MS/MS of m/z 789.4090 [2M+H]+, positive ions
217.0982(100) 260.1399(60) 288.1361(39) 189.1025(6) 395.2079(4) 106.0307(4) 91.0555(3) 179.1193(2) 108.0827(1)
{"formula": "C22H26N4O3", "fragments": "395.2079 C22H27N4O3+, 288.1361 C15H18N3O3+, 260.1399 C14H18N3O2+, 217.0982 C12H13N2O2+, 189.1025 C11H13N2O+, 106.0307 C6H4NO+, 91.0555 C7H7+", "smiles": "CC(NC(=O)C1CCCN(C(=O)c2ccncc2)C1)C(=O)NCc1ccccc1", "name": "N-benzyl-2-{[1-(pyridine-4-carbonyl)piperidin-3-yl]formamido}propanamide", "instrument": "Bruker timsTOF Pro 2", "collision_energy": "60 eV", "ccs": "269.6"}
